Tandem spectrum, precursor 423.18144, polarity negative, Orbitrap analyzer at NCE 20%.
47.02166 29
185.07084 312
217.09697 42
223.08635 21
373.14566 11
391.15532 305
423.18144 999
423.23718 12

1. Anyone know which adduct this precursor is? [M-H]-
2. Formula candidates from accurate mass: C19H21FN10O (+0.8 ppm), C26H32OS2 (-1.7 ppm), C26H24N4O2 (-2.9 ppm), C14H21F5N10 (+3.9 ppm), C18H25FN6O5 (+3.9 ppm); 70 CHNOPSFCl formulas within 5 ppm
3. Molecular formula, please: C26H24N4O2
4. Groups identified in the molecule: amide; methoxy; benzene ring; indole; imidazole
5. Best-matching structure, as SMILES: c1ccc(C(NC(=O)c2cc3ccccc3n2CCOC)c2nc3ccccc3[nH]2)cc1
